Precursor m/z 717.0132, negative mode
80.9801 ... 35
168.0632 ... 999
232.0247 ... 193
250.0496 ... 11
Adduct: [2M-H]-
Formula: C14H11F2NO4S2
Rdbe: 9
Smiles: O=C(O)c1csc(S(=O)(=O)N2CCCc3cc(F)c(F)cc32)c1
Instrument: Bruker timsTOF Pro 2
Collision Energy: 60 eV
Ccs: 238.2
